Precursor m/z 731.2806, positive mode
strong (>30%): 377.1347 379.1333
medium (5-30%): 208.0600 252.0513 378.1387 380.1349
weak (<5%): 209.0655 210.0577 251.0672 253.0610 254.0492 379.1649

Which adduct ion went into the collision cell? [2M+Na]+. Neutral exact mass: 354.1459. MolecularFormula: C16H23ClN4O3. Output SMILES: CCN(CC)c1ncc(Cl)c(C(=O)NC2(C(=O)O)CCCCC2)n1. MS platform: Bruker timsTOF Pro 2. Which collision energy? 40 eV. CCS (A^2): 275.4.
